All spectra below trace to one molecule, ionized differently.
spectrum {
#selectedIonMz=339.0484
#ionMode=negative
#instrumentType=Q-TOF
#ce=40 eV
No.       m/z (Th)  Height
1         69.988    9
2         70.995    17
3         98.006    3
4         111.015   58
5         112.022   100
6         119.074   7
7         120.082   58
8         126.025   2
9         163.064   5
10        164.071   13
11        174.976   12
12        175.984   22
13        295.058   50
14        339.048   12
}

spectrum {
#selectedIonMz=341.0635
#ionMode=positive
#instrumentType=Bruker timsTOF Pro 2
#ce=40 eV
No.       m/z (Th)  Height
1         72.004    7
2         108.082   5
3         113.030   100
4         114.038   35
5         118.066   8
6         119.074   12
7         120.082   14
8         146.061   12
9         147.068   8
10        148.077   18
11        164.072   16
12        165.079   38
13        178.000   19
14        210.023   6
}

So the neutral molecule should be 340.0557 from 339.0484 as [M-H]-; 340.0562 from 341.0635 as [M+H]+.
Question: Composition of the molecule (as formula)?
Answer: C14H16N2O4S2
Question: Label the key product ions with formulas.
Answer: from the [M-H]- precursor, 295.058 C13H15N2O2S2-; 175.984 C5H6NO2S2-; 120.082 C8H10N-; 112.022 C5H6NS-; 111.015 C5H5NS-
Question: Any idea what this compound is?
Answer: 4-(2,4-dimethyl-1,3-thiazole-5-sulfonamido)-2,3-dimethylbenzoic acid
Question: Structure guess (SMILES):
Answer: Cc1nc(C)c(S(=O)(=O)Nc2ccc(C(=O)O)c(C)c2C)s1
